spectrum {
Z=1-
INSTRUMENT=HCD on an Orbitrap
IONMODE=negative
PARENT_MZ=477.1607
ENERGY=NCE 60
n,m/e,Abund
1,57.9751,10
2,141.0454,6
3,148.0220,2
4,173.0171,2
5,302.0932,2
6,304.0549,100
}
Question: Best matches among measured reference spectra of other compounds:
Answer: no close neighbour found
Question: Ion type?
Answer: [M-H]-
Question: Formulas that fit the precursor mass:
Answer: C25H26N4O4S (+1.0 ppm), C15H32FN4O8PS (+3.6 ppm), C22H32F2O5S2 (+4.3 ppm); 161 CHNOPSFCl formulas within 5 ppm
Question: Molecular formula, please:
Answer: C25H26N4O4S
Question: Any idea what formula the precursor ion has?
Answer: C25H25N4O4S-
Question: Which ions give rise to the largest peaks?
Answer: 304.0549 C17H10N3OS-; 57.9751 CNS-
Question: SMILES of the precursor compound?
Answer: COc1ccc(C)cc1-n1c(SCC(=O)NCC2CCCO2)nc2c([nH]c3ccccc32)c1=O
